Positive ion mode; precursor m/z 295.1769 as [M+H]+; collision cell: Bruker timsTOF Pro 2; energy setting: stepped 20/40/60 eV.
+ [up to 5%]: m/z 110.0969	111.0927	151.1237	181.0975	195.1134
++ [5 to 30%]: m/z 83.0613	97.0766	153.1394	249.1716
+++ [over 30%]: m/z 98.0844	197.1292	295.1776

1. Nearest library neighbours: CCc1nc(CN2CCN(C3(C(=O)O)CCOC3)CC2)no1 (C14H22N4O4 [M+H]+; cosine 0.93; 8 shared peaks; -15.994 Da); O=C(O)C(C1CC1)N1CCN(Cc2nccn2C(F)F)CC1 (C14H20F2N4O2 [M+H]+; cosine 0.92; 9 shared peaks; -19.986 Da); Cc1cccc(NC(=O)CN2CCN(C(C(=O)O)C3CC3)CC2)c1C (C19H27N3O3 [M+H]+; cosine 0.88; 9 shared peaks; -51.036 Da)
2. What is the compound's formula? C14H22N4O3
3. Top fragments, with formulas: 197.1292 C10H17N2O2+; 153.1394 C9H17N2+; 98.0844 C5H10N2+
4. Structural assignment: O=C(O)C(C1CC1)N1CCN(Cc2noc(CC)n2)CC1
